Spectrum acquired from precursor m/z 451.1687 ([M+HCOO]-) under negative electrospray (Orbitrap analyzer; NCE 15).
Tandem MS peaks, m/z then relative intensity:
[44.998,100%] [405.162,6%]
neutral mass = 406.1704
candidate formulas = C21H24F2N2O4 (+0.2 ppm), C22H20F2N6 (-3.1 ppm), C19H29F2O5P (-3.9 ppm); 70 CHNOPSFCl formulas within 5 ppm
formula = C21H24F2N2O4
smiles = O=C(NCc1ccc(Oc2ccccc2F)c(F)c1)N1CCC(OCCO)CC1
